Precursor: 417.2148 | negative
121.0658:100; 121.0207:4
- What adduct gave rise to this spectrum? [M+HCOO]-
- Proposed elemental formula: C20H28N4O3
- SMILES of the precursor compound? Cc1cc(C)cc(OCCNC(=O)N2CCOC(C)(c3cnn(C)c3)C2)c1
- Instrument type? Bruker timsTOF Pro 2
- Energy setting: 40 eV
- Collision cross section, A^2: 204.8
